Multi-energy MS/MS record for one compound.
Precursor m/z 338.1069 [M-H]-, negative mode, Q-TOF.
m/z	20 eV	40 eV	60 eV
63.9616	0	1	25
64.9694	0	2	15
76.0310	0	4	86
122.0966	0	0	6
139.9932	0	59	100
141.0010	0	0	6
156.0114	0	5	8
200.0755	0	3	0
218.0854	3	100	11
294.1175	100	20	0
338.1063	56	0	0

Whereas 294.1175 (C15H20NO3S-) is the most intense fragment under gentle conditions, 139.9932 (C6H4O2S-) prevails under harsh ones.
Q: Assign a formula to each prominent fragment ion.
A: 294.1175 C15H20NO3S-; 218.0854 C9H16NO3S-; 139.9932 C6H4O2S-; 76.0310 C6H4-; 64.9694 HO2S-; 63.9616 O2S-
Q: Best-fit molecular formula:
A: C16H21NO5S
Q: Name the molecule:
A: 4-{[cyclopropyl(oxan-2-yl)methyl]sulfamoyl}benzoic acid
Q: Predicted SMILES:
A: O=C(O)c1ccc(S(=O)(=O)NC(C2CC2)C2CCCCO2)cc1
